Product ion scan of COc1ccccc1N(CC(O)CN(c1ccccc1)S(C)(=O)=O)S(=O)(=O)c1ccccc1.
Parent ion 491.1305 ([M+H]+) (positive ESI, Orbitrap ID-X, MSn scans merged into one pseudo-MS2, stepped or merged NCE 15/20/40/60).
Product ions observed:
Dominant | 136.0758 / 350.1295 / 121.0522
Intermediate | 120.0443 / 65.0385
Minor | 77.0385 / 95.0491 / 93.0573 / 93.0334
